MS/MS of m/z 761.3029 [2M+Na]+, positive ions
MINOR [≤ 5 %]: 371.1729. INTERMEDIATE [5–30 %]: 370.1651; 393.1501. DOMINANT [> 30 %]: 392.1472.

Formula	C21H23NO5
Fragments	392.1472 C21H23NNaO5+
Instrument	Bruker timsTOF Pro 2
Collision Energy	40 eV
Ccs	252.3
